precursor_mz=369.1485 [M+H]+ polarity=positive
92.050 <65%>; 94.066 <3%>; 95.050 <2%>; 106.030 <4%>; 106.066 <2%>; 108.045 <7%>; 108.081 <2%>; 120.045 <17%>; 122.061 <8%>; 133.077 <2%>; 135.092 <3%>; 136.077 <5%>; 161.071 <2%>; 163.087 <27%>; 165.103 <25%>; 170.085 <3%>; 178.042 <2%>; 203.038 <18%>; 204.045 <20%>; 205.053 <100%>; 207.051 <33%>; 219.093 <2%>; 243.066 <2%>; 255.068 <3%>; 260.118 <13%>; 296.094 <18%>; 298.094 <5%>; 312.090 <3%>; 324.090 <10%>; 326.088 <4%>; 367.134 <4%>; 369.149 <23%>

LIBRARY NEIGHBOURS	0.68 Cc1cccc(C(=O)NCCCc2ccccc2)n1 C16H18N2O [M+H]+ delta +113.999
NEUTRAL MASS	368.1404
FORMULA	C20H21ClN4O
PRECURSOR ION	C20H22ClN4O+
SMILES	CN(C)Cc1ccc(C(=O)N2CCn3c(cc4c(Cl)cccc43)C2)cn1
INSTRUMENT	Bruker timsTOF Pro 2
COLLISION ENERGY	40 eV
CCS	198.5
